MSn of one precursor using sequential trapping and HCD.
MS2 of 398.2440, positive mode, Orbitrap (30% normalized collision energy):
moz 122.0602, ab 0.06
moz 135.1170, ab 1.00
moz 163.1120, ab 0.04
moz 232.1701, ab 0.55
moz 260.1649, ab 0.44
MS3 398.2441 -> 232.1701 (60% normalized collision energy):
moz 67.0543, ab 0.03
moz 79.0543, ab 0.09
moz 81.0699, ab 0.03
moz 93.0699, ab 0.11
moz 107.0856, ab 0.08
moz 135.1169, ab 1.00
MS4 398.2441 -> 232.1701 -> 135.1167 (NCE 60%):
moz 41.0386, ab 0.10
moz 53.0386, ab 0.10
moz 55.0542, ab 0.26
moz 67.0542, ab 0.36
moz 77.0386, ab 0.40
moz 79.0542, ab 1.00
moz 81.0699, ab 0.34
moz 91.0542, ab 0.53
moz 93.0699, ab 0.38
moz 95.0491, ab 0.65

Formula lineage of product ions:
C23H32N3O3+ -(C8H10N2O2)-> C15H22NO+ -(C5H7NO)-> C10H15+
What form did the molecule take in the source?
[M+H]+
Based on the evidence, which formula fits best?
C23H31N3O3
Any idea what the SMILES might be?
C12CC3CC(C1)CC(C(=O)N1CCCC1C(=O)NCc1ccc(OC)nc1)(C3)C2
